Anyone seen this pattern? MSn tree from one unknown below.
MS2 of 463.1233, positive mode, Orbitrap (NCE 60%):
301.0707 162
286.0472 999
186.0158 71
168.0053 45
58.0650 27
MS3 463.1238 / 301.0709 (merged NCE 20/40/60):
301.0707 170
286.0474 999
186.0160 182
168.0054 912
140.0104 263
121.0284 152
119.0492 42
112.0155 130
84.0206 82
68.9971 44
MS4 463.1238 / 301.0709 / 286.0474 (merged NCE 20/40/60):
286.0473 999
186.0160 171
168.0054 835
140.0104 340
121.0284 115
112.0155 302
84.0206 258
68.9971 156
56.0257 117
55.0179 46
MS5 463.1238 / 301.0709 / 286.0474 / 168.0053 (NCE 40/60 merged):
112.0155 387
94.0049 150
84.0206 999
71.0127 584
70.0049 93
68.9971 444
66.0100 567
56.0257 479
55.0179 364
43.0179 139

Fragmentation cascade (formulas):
C22H23O11+, minus C6H10O5 gives C16H13O6+, minus CH3 gives C15H10O6+
1. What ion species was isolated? [M+H]+
2. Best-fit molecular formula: C22H22O11
3. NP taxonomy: Shikimates and Phenylpropanoids > Flavonoids
4. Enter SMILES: COc1c(OC2OC(CO)C(O)C(O)C2O)cc2oc(-c3ccc(O)cc3)cc(=O)c2c1O
5. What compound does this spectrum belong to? Homoplantaginin
